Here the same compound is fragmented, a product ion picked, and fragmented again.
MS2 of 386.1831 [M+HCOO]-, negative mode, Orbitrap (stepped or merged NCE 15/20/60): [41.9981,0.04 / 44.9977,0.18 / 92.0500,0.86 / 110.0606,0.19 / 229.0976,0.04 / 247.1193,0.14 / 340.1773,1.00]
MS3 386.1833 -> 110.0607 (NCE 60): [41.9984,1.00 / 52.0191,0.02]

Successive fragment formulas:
C19H24N5O4- -(C13H16N4O3)-> C6H8NO-
{"formula": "C18H23N5O2", "smiles": "N(C(=O)N1CCCC(C(=O)N(C)c2cnn(C)c2)C1)c1ccccc1"}
